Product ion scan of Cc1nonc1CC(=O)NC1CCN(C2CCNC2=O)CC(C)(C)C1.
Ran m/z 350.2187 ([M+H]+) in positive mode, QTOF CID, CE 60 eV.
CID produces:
Dominant [30-100%]: [85.077 [C4H9N2+] 98.098 [C6H12N+] 99.092 [C5H11N2+] 110.097 [C7H12N+] 113.071 [C5H9N2O+] 127.087 [C6H11N2O+] 152.145 [C10H18N+] 181.134 [C10H17N2O+]]
